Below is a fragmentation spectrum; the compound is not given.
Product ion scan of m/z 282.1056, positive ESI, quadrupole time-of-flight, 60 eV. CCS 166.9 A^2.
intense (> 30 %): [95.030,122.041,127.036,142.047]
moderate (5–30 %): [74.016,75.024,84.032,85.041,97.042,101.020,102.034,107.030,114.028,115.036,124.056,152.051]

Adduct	[M+H]+
Neutral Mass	281.0976
Fragments	142.047 C7H6F2N+, 115.036 C6H5F2+, 95.030 C6H4F+, 85.041 C3H5N2O+, 84.032 C3H4N2O+
Formula	C13H13F2N3O2
Smiles	CCn1cc(OCC(=O)Nc2ccc(F)cc2F)cn1
